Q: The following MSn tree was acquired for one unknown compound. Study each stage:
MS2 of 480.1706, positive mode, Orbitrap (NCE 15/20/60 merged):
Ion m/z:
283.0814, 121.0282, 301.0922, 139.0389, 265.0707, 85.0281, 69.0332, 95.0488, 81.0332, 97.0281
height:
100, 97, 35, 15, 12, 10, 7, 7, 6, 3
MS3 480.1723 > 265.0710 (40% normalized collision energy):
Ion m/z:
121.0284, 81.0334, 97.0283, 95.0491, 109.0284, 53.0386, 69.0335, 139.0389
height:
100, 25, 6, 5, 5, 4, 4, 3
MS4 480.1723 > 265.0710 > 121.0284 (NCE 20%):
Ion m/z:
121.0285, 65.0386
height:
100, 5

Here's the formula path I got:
C19H30NO13+ -(C6H17NO7)-> C13H13O6+ -(C6H8O4)-> C7H5O2+
1. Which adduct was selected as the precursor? [M+NH4]+
2. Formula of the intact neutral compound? C19H26O13
3. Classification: Organooxygen compounds / Carbohydrates and carbohydrate conjugates
4. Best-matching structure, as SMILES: C1(O)C(O)C(COC(=O)c2ccc(O)cc2)OC(OC2(CO)OC(CO)C(O)C2O)C1O
